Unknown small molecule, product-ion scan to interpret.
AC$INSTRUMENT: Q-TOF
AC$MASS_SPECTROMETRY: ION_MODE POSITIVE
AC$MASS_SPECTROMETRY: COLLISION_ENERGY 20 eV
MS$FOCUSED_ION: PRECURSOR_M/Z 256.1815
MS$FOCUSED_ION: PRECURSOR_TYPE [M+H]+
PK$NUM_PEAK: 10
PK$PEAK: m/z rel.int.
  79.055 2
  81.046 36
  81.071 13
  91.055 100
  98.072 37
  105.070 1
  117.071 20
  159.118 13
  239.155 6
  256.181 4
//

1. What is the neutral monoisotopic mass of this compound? 255.1735
2. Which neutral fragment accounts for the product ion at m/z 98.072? C12H14
3. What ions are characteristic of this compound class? 91.055 = benzyl/tropylium
4. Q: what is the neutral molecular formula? C16H21N3
5. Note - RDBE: 8
6. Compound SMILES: C1CCC1CC(NCc1ncc[nH]1)c1ccccc1
